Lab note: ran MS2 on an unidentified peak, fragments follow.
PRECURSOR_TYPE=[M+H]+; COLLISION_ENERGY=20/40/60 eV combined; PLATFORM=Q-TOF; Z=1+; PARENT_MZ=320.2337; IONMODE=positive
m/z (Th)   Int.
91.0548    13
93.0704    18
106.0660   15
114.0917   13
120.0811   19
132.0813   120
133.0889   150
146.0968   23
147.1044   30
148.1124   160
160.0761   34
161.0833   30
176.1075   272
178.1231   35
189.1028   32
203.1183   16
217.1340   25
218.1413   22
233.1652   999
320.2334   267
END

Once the [M+H]+ adduct is accounted for, M = 320.2337 - 1.0073 = 319.2264 Da.
We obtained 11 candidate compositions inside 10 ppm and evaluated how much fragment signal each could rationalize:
C18H29N3O2 +1.4 ppm, 97%
C11H26FN9O +6.2 ppm, 63%
C14H25N9 +9.8 ppm, 26%
In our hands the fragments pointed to C18H29N3O2: +1.4 ppm, RDBE 6.
Reading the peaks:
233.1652 C14H21N2O+, loss of morpholine (C4H9NO)
189.1028 C11H13N2O+, loss of C7H17NO
178.1231 C11H16NO+, loss of C7H14N2O
176.1075 C11H14NO+, loss of C7H16N2O
161.0833 C10H11NO+, loss of C8H19N2O
160.0761 C10H10NO+, loss of C8H20N2O
148.1124 C10H14N+, loss of C8H16N2O2
133.0889 C9H11N+, loss of C9H19N2O2
132.0813 C9H10N+, loss of C9H20N2O2
Explained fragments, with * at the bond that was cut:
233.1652 *CCN(C)C(=O)c1ccc(C(C)C)nc1CC
178.1231 *C(=O)c1ccc(C(C)C)nc1CC
176.1075 *C(=O)c1ccc(C(C)C)nc1CC
148.1124 *c1ccc(C(C)C)nc1CC
ID: CCc1nc(C(C)C)ccc1C(=O)N(C)CCN1CCOCC1  FORMULA: C18H29N3O2
